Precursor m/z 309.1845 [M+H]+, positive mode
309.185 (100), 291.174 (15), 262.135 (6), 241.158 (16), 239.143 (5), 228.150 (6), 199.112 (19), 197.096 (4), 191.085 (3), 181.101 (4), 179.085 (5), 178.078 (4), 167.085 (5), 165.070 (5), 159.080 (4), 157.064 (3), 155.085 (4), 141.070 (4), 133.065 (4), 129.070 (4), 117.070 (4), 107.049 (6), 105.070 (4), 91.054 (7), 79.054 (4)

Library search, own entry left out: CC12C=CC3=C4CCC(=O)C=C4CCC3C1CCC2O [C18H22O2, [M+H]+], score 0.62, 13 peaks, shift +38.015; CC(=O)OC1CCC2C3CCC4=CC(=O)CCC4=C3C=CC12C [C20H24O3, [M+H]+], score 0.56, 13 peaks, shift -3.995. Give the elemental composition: C21H24O2. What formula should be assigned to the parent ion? C21H25O2+. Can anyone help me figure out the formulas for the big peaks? 291.174 C21H23O+, 262.135 C19H18O+, 241.158 C17H21O+, 239.143 C17H19O+, 228.150 C16H20O+, 199.112 C14H15O+, 107.049 C7H7O+, 91.054 C7H7+. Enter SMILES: OC1(C#C)CCC2C3CCC4=CC(=O)CCC4=C3C=CC21CC. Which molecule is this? Gestrinone. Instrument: Orbitrap ID-X. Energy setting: NCE 20/30/60 merged.
